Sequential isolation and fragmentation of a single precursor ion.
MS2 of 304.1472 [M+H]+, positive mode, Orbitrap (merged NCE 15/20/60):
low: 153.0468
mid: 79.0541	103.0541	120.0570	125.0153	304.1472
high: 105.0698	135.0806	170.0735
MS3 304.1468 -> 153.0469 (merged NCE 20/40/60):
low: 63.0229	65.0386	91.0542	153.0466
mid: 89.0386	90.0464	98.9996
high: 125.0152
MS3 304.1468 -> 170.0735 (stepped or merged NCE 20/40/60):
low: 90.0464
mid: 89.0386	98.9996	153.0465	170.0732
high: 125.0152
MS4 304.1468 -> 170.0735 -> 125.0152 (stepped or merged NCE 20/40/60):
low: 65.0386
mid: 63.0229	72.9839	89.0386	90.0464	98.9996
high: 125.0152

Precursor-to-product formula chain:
C18H23ClNO+ -(C9H13NO)-> C9H10Cl+
C18H23ClNO+ -(C9H10O)-> C9H13ClN+ -(C2H7N)-> C7H6Cl+
{"formula": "C18H22ClNO", "smiles": "COc1cccc(C(C)NCCCc2ccccc2Cl)c1", "name": "Tecalcet"}
